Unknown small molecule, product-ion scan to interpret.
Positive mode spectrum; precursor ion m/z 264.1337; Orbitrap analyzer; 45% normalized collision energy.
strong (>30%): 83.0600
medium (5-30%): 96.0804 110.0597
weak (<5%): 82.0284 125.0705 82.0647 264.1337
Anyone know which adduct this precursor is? [M+H]+. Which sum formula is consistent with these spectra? C13H17N3O3. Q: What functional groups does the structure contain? carboxylic acid, lactam, imidazole. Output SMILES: Cn1cncc1C1C(C(=O)O)CCC(=O)N1C1CC1.
